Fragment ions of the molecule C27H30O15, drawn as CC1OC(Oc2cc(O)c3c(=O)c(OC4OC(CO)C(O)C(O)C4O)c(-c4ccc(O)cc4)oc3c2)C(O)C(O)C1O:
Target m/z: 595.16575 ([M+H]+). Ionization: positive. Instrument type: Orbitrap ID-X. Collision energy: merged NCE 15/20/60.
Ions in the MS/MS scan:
69.03320[2]
85.02813[5]
97.02806[2]
121.02816[2]
145.04945[2]
153.01816[2]
287.05544[100]
433.11311[44]
